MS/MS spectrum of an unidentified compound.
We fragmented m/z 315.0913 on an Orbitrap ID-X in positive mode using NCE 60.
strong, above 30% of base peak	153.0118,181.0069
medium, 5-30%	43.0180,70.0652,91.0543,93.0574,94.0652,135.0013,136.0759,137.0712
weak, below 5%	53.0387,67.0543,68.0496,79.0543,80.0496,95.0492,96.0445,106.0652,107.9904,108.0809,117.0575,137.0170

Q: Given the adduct [M+H]+, what is the neutral mass? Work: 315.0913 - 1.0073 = 314.0840 Da.
The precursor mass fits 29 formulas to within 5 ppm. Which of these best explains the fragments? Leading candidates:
C15H14N4O2S +0.9 ppm, 100%
C12H15FN4O3S -2.8 ppm, 100%
C13H19N2O3PS -4.4 ppm, 100%
C14H19ClN2O2S -4.9 ppm, 100%
Rather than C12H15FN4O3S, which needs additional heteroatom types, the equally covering C15H14N4O2S is selected (+0.9 ppm, RDBE 11).
So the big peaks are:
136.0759 C8H10NO+, loss of C7H5N3OS
135.0013 C6H3N2S+, loss of C9H12N2O2
94.0652 C6H8N+, loss of C9H7N3O2S
93.0574 C6H7N+, loss of C9H8N3O2S
70.0652 C4H8N+, loss of C11H7N3O2S; pyrrolinium (proline/pyrrolidine immonium)
The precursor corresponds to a C15H14N4O2S species with structure C1CC(c2cc(C)on2)N(C(=O)c2nc3cccnc3s2)C1.
